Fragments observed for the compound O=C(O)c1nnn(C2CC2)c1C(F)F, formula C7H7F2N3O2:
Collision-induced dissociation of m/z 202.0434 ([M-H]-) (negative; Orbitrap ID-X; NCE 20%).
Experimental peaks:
**30-100%** 158.0533 [C6H6F2N3-]; 50.0032
**5-30%** 90.0345
**0-5%** 138.0470 [C6H5FN3-]
